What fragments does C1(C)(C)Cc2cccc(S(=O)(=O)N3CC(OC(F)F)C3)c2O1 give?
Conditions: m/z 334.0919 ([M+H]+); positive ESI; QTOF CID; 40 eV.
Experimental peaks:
91.054:78 C7H7+
117.070:21 C9H9+
119.086:100
131.050:15
132.057:23 C9H8O+
146.073:31
147.081:41 C10H11O+
193.032:22 C10H9O2S+
CCS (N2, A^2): 167.7
